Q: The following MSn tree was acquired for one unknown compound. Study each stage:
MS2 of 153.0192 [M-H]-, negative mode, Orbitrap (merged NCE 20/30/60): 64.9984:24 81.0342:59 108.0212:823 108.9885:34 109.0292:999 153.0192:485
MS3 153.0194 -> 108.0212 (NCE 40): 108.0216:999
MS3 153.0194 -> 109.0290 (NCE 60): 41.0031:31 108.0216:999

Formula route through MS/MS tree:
C7H5O4- -(CHO2)-> C6H4O2-
C7H5O4- -(CO2)-> C6H5O2-
- Formula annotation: C7H6O4
- Natural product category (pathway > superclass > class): Shikimates and Phenylpropanoids / Phenolic acids (C6-C1) / Simple phenolic acids
- Proper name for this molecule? 2,5-DIHYDROXYBENZOIC ACID
- Elucidated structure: O=C(O)c1cc(O)ccc1O
- Name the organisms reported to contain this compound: Salvia officinalis, Vitis vinifera, Scrophularia frutescens and others
